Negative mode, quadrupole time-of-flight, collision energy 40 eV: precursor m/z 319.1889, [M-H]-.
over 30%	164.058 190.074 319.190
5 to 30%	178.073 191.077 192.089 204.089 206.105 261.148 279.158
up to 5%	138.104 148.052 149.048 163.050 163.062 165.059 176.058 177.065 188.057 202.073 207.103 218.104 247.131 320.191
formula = C15H24N6O2
rdbe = 7
smiles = CC1CN(CC(C)(C)O)CCN1c1nc2c(cnn2C)c(=O)[nH]1
